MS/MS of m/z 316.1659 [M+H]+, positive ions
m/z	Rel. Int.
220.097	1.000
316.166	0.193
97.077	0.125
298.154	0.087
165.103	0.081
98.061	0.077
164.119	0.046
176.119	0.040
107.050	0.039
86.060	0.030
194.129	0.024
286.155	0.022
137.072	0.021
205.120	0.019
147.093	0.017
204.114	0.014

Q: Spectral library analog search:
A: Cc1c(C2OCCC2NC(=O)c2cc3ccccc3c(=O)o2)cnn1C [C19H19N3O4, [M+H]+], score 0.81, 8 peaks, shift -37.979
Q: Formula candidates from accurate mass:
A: C17H21N3O3 (+1.1 ppm), C14H22FN3O4 (-2.6 ppm), C14H25N3O3S (-9.6 ppm); 34 CHNOPSFCl formulas within 10 ppm
Q: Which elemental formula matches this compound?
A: C17H21N3O3
Q: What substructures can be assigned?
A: amide, benzene ring, pyrazole
Q: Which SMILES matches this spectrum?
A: Cc1c(C2OCCC2NC(=O)COc2ccccc2)cnn1C
Q: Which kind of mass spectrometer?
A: Bruker timsTOF Pro 2
Q: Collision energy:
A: 20 eV
Q: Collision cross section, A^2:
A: 178.3
